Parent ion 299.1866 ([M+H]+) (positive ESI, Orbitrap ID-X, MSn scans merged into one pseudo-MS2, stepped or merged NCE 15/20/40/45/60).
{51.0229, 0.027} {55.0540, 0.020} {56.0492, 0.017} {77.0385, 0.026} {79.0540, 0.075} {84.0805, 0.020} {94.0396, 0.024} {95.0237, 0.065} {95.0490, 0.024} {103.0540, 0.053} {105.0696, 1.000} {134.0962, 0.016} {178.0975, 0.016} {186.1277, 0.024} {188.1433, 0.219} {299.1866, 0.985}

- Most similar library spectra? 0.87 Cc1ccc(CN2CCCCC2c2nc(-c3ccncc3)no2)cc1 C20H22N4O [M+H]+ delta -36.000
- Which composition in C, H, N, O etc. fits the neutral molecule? C17H22N4O
- Output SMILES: O=C(NC1CCN(CCc2ccccc2)CC1)c1ccn[nH]1
